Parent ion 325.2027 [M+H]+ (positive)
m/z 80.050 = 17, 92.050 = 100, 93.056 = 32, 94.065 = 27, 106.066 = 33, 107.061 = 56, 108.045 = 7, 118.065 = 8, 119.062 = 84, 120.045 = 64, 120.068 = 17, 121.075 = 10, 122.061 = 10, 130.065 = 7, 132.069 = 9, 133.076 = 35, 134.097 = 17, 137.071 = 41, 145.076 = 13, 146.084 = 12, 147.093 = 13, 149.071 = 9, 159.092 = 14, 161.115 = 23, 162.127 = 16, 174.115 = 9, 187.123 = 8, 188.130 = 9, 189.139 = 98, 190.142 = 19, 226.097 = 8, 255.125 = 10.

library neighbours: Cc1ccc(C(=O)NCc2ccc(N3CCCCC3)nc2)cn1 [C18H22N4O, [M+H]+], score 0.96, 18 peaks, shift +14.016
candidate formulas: C19H24N4O (+1.3 ppm), C19H32S2 (+2.7 ppm), C14H30FN2O3P (-7.4 ppm); 24 CHNOPSFCl formulas within 10 ppm
formula: C19H24N4O
precursor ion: C19H25N4O+
fragments: 189.139 C12H17N2+, 137.071 C7H9N2O+, 133.076 C8H9N2+, 120.045 C7H6NO+, 119.062 C7H7N2+, 107.061 C6H7N2+, 94.065 C6H8N+, 92.050 C6H6N+
smiles: Cc1ccc(C(=O)NCc2ccc(N3CCC(C)CC3)nc2)cn1
instrument: Bruker timsTOF Pro 2
collision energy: 60 eV
ccs: 189.8
